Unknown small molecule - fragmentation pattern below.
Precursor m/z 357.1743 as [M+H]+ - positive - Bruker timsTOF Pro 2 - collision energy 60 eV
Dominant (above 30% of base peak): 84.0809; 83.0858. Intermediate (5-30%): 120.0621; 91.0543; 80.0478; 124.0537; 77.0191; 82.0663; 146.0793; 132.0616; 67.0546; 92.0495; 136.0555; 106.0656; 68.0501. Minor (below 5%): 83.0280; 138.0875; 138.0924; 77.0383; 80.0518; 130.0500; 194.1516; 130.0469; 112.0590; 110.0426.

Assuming [M+H]+, what neutral mass results? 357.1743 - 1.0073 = 356.1670 Da.
A 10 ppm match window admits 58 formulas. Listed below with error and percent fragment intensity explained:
C9H22F2N10OS +1.0 ppm, 98%
C16H22F2N4O3 +2.9 ppm, 99%
C16H25FN4O2S -3.4 ppm, 97%
C14H24F4N4S +3.5 ppm, 98%
C10H23F2N8O2P +5.8 ppm, 97%
Fragment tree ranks C16H22F2N4O3 first (+2.9 ppm, RDBE 7).
Fragment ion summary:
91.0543 C7H7+, loss of C9H16F2N4O3
84.0809 C5H10N+, loss of C11H13F2N3O3; tetrahydropyridinium (piperidine type)
83.0858 C6H11+, loss of C10H12F2N4O3
82.0663 C5H8N+, loss of C11H15F2N3O3
80.0478 C5H6N+, loss of C11H17F2N3O3
Formula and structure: C16H22F2N4O3; CC1(C)CC(C(=O)N2CCC(n3nnc(C(=O)O)c3C(F)F)CC2)C1
